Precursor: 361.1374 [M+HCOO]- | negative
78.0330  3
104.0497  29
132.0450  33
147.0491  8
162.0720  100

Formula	C18H18F2N2O
Smiles	O=C(CCc1ccncc1)NCC1(c2ccc(F)cc2F)CC1
Instrument	Bruker timsTOF Pro 2
Collision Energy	40 eV
Ccs	193.5
